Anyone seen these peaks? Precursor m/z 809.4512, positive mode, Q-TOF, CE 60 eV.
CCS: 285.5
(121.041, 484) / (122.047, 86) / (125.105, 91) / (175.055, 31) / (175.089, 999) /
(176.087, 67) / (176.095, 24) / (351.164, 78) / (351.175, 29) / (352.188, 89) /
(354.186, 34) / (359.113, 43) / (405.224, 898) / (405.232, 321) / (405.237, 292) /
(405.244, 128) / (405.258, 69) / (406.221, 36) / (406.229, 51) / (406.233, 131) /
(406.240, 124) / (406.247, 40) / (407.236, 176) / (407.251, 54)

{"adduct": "[2M+H]+", "formula": "C24H28N4O2", "fragments": "175.089 C10H11N2O+, 121.041 C6H5N2O+", "rdbe": "13", "groups": "amide, methoxy, benzene ring, pyridine, indole, piperidine", "smiles": "COc1ccc2[nH]cc(C3CCN(C(=O)c4ccc(NCC5CC5)nc4)CC3)c2c1", "name": "N-(cyclopropylmethyl)-5-[4-(5-methoxy-1H-indol-3-yl)piperidine-1-carbonyl]pyridin-2-amine"}
